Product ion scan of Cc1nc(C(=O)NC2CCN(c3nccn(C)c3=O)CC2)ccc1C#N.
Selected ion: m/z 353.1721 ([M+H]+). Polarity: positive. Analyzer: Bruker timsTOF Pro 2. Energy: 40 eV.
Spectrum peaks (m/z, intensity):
138.0669   100%, 192.1139   38%, 164.0825   36%, 111.0562   9%,
126.0674   6%, 175.0878   5%, 117.0453   4%, 163.0873   4%,
177.0910   3%, 200.0826   3%, 145.0399   3%, 150.0666   3%
CCS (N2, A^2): 190.3
